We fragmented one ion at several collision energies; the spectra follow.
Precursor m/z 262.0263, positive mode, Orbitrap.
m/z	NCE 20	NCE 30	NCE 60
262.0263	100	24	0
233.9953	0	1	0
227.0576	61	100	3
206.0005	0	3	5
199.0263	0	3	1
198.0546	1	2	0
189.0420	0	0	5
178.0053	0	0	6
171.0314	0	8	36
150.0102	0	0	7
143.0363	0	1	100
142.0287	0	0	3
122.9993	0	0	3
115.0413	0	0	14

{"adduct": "[M+H-H2O]+", "formula": "C13H10ClNO4", "name": "4-(8-chloro-2,3-dihydro-1,4-benzodioxin-6-yl)-1H-pyrrole-3-carboxylic acid", "smiles": "O=C(O)c1c[nH]cc1-c1cc(Cl)c2c(c1)OCCO2"}
